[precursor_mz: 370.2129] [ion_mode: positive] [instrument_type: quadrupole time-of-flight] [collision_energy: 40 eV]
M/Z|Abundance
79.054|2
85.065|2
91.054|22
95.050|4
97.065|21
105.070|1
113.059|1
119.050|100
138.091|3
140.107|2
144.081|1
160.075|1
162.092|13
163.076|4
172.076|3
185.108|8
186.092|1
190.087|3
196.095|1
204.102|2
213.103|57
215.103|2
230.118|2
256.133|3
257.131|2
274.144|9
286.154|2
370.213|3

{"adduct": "[M+H]+", "formula": "C21H27N3O3", "smiles": "Cc1cc(C)n(Cc2cccc(C(=O)N3CCOC4(CCCOC4)C3)c2)n1"}
